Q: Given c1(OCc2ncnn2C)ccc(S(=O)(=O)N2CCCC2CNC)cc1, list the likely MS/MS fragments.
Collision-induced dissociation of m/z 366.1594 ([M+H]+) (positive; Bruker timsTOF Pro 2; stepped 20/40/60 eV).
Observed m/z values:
**major, >30%** 366.1613 96.0563
**moderate, 5-30%** 335.1184 252.0450 188.0829
**minor, <5%** 281.0716 204.0778 98.0973
CCS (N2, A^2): 189.1
